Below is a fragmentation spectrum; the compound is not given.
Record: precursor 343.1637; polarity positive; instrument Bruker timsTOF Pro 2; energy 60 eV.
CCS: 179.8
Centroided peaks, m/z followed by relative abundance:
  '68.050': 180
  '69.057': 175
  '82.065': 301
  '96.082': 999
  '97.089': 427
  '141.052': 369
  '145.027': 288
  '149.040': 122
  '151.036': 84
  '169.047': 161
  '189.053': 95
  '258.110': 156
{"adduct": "[M+H]+", "formula": "C17H21F3N2O2", "groups": "amide; tertiary amine; benzene ring; pyrrolidine; trifluoromethyl", "smiles": "O=C(NC1CC1)C1CCCN1CCOc1ccc(C(F)(F)F)cc1"}
